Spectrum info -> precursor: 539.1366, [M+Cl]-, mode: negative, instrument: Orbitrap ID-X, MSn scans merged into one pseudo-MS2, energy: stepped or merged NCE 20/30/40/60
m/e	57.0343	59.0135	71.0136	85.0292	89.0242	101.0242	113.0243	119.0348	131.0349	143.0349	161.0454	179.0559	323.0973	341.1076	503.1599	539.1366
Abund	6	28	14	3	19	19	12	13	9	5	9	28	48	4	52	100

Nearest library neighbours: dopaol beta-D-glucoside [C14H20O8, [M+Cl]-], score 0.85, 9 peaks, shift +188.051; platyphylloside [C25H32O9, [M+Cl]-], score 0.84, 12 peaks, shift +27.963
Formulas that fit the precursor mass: C20H25F4N6O3P (+2.0 ppm), C13H30Cl2F4N10S (-3.3 ppm), C20H29FN4O8S (-3.6 ppm), C18H32O16 (-3.6 ppm), C28H25FN2O6 (-4.9 ppm); 210 CHNOPSFCl formulas within 5 ppm
Formula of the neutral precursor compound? C18H32O16
Which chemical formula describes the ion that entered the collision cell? C18H32ClO16-
Product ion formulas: 503.1599 C18H31O16-; 323.0973 C12H19O10-; 179.0559 C6H11O6-; 119.0348 C4H7O4-; 101.0242 C4H5O3-; 89.0242 C3H5O3-; 71.0136 C3H3O2-; 59.0135 C2H3O2-
Which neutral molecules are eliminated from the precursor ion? ClH (hydrogen chloride) to 503.1599
Diagnostic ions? 113.0243 = hexuronic-acid or hexose ring fragment, 59.0135 = acetate or sugar cross-ring ion
In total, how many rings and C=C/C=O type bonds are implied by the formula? 3
Output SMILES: OCC1OC(OC2C(O)C(CO)OC2(CO)OC2OC(CO)C(O)C(O)C2O)C(O)C(O)C1O
What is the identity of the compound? Melezitose
